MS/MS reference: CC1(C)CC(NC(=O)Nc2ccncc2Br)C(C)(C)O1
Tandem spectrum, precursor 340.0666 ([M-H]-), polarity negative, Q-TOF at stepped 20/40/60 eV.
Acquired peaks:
78.9196 11
91.0311 18
170.9561 100
340.0668 13
Ion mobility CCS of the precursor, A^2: 175.3
